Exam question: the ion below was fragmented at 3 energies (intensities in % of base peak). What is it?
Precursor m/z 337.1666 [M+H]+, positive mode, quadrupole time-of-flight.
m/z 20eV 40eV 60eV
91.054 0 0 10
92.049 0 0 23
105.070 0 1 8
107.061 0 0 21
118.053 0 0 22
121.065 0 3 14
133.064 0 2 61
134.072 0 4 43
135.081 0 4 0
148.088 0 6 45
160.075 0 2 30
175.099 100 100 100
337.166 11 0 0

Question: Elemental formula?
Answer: C19H20N4O2
Question: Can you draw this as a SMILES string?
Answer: COc1cccc(CCC(=O)Nc2ccccc2-c2nncn2C)c1
